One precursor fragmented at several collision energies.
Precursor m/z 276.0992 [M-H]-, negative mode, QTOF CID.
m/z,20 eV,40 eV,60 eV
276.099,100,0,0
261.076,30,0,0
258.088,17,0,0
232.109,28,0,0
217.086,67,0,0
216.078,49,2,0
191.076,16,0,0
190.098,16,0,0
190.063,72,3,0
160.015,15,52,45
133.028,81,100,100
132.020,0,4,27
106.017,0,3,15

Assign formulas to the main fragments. 261.076 C12H11N3O4-, 258.088 C13H12N3O3-, 232.109 C12H14N3O2-, 216.078 C11H10N3O2-, 190.098 C10H12N3O-, 190.063 C9H8N3O2-, 160.015 C7H2N3O2-, 132.020 C6H2N3O-. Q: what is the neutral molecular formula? C13H15N3O4. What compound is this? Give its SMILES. Cc1noc2ncc(NC(=O)CC(C)CC(=O)O)cc12.
